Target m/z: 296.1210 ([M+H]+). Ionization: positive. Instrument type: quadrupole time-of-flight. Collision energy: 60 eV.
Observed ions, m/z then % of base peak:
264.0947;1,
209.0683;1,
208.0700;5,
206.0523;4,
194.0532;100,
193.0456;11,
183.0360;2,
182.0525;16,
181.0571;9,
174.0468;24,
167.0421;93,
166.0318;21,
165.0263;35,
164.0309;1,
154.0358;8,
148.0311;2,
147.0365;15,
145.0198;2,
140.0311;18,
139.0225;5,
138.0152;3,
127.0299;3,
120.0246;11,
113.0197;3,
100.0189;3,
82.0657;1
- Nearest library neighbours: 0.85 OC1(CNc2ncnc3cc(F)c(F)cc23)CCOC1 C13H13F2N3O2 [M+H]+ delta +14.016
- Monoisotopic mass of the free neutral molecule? 295.1132
- Suggest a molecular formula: C14H15F2N3O2
- Formula, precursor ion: C14H16F2N3O2+
- Can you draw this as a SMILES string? C(O)C1CN(c2ncnc3c(F)c(F)ccc23)CCC1O
